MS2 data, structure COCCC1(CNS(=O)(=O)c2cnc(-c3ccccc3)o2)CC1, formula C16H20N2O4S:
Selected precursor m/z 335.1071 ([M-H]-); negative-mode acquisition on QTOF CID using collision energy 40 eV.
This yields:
102.036 5
116.050 30
117.034 7
143.061 3
144.046 59
158.049 100
160.039 3
303.079 4
335.107 3
CCS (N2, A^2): 182.8
